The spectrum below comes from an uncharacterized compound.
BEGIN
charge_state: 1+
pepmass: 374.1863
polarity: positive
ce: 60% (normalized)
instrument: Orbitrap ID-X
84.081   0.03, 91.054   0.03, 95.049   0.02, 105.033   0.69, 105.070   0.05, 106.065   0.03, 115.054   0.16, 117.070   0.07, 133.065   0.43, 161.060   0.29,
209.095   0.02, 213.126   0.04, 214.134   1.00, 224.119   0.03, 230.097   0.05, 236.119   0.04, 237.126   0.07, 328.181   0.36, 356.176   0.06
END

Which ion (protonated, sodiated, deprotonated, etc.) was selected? [M+H]+. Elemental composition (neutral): C23H23N3O2. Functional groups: amide; ketone; benzene ring; imidazole. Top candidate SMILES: O=C(CCC(=O)c1ccccc1)Nc1ccccc1-c1cn2c(n1)CCCC2.
